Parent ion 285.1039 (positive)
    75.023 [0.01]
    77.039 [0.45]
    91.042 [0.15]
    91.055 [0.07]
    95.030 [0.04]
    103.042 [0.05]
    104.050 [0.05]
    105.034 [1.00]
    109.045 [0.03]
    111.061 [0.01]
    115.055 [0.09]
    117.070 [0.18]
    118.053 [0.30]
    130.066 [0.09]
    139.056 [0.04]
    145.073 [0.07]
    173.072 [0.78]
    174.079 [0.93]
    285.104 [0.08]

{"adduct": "[M+H]+", "formula": "C16H13FN2O2", "fragments": "174.079 C10H10N2O+, 91.055 C7H7+, 77.039 C6H5+", "diagnostic_ions": "109.045 = fluorobenzyl; 77.039 = phenyl", "groups": "benzene ring, aryl fluoride", "smiles": "CC(Oc1ccccc1F)c1nnc(-c2ccccc2)o1", "instrument": "Bruker timsTOF Pro 2", "collision_energy": "20/40/60 eV combined", "ccs": "163.7"}
